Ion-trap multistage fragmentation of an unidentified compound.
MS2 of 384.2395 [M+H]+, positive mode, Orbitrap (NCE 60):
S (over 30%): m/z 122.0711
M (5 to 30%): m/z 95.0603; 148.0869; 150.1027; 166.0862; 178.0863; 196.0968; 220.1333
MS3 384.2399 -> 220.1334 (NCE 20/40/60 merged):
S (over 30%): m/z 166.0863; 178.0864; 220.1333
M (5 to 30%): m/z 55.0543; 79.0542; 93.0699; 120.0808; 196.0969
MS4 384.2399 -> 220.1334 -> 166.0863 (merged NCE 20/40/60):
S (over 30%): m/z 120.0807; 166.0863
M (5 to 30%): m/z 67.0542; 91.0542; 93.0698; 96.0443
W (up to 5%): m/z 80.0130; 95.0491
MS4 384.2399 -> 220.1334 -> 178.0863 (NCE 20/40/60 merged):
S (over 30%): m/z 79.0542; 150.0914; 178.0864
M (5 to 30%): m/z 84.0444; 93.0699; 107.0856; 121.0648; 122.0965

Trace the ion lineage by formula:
C21H30N5O2+ -(C8H12N4)-> C13H18NO2+ -(C4H6)-> C9H12NO2+
C21H30N5O2+ -(C8H12N4)-> C13H18NO2+ -(C3H6)-> C10H12NO2+
{"formula": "C21H29N5O2", "class": "Organoheterocyclic compounds > Diazinanes > Piperazines", "smiles": "O=C1C2C3CCC(C3)C2C(=O)N1CCCCN1CCN(c2ncccn2)CC1", "name": "Tandospirone"}
